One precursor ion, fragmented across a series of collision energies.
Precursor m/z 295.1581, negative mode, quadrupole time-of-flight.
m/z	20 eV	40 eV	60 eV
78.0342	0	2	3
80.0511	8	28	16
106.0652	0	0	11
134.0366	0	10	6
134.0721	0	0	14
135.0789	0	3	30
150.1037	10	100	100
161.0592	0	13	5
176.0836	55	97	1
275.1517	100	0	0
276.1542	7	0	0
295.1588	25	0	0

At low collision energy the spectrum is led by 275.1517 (C14H19N4O2-); at high energy, 150.1037 (C8H12N3-) takes over.
PRECURSOR_TYPE: [M-H]-
Which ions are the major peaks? 275.1517 C14H19N4O2-; 150.1037 C8H12N3-; 134.0721 C7H8N3-; 106.0652 C7H8N-; 80.0511 C5H6N-
Determine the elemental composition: C14H21FN4O2
Write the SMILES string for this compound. CC(C)(C)c1ccc(NC(=O)N2CCC(F)(CO)C2)nn1
